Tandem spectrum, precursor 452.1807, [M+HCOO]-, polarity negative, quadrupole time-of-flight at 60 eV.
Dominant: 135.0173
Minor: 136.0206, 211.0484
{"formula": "C21H24F3N3O2", "fragments": "211.0484 C10H6F3N2-, 135.0173 C4H2F3N2-", "smiles": "C1CC(NC(=O)c2cccc(-n3nccc3C(F)(F)F)c2)CCC12CCOCC2"}
